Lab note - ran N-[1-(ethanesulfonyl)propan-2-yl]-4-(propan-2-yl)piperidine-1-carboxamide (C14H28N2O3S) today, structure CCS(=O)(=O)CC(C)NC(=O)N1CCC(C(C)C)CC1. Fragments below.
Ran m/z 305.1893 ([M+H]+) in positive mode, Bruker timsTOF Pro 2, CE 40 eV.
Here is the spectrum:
above 30% of base peak: [154.123; 128.144; 112.113; 112.077; 98.097; 69.070]
5-30%: [137.096; 126.128; 109.102; 98.060; 84.081; 83.086]
CCS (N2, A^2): 173.0
